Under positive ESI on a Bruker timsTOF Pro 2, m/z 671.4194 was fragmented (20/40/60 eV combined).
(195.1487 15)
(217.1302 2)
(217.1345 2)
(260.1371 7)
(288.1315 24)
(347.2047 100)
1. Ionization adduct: [2M+Na]+
2. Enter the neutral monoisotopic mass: 324.2161
3. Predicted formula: C16H28N4O3
4. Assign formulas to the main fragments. 347.2047 C16H28N4NaO3+; 288.1315 C13H19N3NaO3+; 260.1371 C12H19N3NaO2+; 195.1487 C11H19N2O+
5. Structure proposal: C(=O)(C1CCCC1)N1CCN(CC(=O)NC(=O)NCCC)CC1
